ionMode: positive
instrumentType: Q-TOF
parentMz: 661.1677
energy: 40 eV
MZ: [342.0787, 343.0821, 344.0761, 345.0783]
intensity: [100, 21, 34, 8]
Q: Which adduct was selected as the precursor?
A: [2M+Na]+
Q: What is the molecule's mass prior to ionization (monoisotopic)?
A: 319.0888
Q: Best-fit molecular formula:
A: C16H15ClFN3O
